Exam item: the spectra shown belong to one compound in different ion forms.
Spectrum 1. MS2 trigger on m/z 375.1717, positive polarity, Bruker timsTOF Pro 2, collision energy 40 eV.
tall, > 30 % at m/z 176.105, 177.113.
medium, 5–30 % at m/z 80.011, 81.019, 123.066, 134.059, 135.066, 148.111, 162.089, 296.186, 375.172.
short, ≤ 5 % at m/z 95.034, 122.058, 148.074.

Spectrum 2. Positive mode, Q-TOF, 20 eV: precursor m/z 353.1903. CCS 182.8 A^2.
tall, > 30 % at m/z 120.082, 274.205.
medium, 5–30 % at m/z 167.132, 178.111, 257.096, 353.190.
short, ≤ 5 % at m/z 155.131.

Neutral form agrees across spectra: 352.1825 from 375.1717 as [M+Na]+; 352.1830 from 353.1903 as [M+H]+.
Formula: C18H28N2O3S
Fragments: from the [M+Na]+ precursor, 177.113 C9H16NNaO+, 176.105 C9H15NNaO+, 148.111 C10H14N+, 81.019 C2H4NNaO+, 80.011 C2H3NNaO+
Smiles: Cc1ccccc1N(CC(=O)N(C)C1CCCCCC1)S(C)(=O)=O
